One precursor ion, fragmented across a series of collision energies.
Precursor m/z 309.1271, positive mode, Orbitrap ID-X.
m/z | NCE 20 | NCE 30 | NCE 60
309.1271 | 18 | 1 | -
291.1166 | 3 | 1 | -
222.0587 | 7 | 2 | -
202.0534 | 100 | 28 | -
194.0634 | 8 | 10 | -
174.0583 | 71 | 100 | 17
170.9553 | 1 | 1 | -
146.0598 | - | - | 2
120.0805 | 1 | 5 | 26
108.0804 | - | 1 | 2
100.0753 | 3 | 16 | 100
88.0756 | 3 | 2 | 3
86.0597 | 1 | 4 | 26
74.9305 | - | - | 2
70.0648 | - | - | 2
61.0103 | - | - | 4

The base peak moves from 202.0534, C8H12NO3S+, at the lowest energy to 100.0753, C5H10NO+, at the highest.
By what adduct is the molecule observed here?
[M+H]+
Give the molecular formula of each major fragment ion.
202.0534 C8H12NO3S+, 194.0634 C10H12NOS+, 174.0583 C7H12NO2S+, 120.0805 C8H10N+, 100.0753 C5H10NO+, 86.0597 C4H8NO+
Chemical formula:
C15H20N2O3S
Structure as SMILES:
Cc1ccc(NC(=O)CSCC(=O)N2CCOCC2)cc1
